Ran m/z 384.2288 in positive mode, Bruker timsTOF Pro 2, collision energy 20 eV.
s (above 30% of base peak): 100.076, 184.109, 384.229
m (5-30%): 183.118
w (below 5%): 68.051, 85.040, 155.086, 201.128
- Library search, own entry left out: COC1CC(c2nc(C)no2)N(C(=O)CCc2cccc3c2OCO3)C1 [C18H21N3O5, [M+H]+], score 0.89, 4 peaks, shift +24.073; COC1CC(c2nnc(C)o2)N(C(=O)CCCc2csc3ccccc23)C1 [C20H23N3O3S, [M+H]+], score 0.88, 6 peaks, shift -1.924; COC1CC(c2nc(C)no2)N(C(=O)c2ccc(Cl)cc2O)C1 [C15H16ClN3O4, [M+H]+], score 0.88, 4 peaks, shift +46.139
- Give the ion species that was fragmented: [M+H]+
- Possible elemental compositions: C22H29N3O3 (+1.6 ppm), C14H33N5O5S (+3.3 ppm), C15H26FN9O2 (+5.7 ppm), C17H35F2N3S2 (-6.6 ppm), C19H39Cl2NS (+9.1 ppm); 48 CHNOPSFCl formulas within 10 ppm
- Deduce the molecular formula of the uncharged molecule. C22H29N3O3
- What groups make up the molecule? amide; methoxy; benzene ring; pyrrolidine
- SMILES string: COC1CC(c2nnc(C)o2)N(C(=O)CC2CCC(c3ccccc3)CC2)C1
- Name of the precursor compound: 1-[(2R,4R)-4-methoxy-2-(5-methyl-1,3,4-oxadiazol-2-yl)pyrrolidin-1-yl]-2-(4-phenylcyclohexyl)ethan-1-one
